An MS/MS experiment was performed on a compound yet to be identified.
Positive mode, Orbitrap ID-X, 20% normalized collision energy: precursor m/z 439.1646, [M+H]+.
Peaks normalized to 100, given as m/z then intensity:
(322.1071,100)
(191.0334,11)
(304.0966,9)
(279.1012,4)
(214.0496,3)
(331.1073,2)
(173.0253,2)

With [M+H]+ as the ion type, we get M = 439.1646 - 1.0073 = 438.1573.
Even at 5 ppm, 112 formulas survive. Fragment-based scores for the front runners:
C22H23ClN6O2 +0.5 ppm, 100%
C17H20F2N8O4 -0.5 ppm, 100%
C21H23N6O3P +0.9 ppm, 100%
C27H22N2O4 -1.4 ppm, 100%
Result: C27H22N2O4 (-1.4 ppm, RDBE 18). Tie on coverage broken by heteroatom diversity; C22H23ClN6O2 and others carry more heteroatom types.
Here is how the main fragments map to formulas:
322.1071 C19H16NO4+, loss of C8H7N
304.0966 C19H14NO3+, loss of C8H9NO
Substructure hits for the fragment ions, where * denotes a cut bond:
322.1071 *C(CNC(=O)c1cc2ccccc2oc1=O)c1ccc(OC)cc1
The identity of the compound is COc1ccc(C(CNC(=O)c2cc3ccccc3oc2=O)c2c[nH]c3ccccc23)cc1, formula C27H22N2O4.
